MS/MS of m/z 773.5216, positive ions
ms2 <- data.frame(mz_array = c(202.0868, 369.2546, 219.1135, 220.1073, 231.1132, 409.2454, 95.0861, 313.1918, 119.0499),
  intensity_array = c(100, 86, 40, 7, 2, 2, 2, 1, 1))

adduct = [2M+H]+
formula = C23H34N2O3
smiles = CC(C)(C)C1CCC(O)(CNC(=O)c2cccc(CN3CCCC3=O)c2)CC1
name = N-[(4-tert-butyl-1-hydroxycyclohexyl)methyl]-3-[(2-oxopyrrolidin-1-yl)methyl]benzamide
instrument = Bruker timsTOF Pro 2
collision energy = 60 eV
ccs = 278.0
